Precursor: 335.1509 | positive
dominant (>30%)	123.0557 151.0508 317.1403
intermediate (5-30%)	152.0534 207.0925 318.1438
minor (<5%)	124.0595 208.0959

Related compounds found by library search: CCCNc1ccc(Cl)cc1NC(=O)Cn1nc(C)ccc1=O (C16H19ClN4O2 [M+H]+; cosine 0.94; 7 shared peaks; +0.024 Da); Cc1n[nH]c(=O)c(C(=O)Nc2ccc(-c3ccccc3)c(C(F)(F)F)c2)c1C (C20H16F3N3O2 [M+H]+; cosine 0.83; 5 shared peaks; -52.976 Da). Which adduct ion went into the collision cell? [M+H]+. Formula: C19H18N4O2. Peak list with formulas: 317.1403 C19H17N4O+; 151.0508 C7H7N2O2+; 123.0557 C6H7N2O+. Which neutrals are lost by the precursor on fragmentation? H2O (water) to 317.1403. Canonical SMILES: O=C(Cn1nc(C)ccc1=O)Nc1ccccc1Nc1ccccc1. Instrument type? Bruker timsTOF Pro 2. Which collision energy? 20 eV. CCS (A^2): 177.6.
